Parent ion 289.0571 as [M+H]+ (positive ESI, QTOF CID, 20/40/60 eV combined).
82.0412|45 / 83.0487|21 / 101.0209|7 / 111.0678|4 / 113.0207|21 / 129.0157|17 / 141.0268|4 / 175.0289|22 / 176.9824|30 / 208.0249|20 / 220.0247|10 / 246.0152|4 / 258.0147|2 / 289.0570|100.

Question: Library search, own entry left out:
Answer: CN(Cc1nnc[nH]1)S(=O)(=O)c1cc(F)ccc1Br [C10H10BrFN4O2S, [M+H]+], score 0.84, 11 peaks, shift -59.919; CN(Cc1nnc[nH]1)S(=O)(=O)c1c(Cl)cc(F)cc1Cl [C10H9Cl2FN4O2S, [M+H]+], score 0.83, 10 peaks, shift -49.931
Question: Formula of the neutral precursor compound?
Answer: C10H10F2N4O2S
Question: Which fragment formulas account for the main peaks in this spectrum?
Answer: 220.0247 C8H8F2NO2S+, 208.0249 C7H8F2NO2S+, 176.9824 C6H3F2O2S+, 175.0289 C4H7N4O2S+, 113.0207 C6H3F2+
Question: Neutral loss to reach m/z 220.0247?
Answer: C2H3N3
Question: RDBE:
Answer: 7
Question: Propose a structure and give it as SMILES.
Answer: CN(Cc1nnc[nH]1)S(=O)(=O)c1ccc(F)cc1F
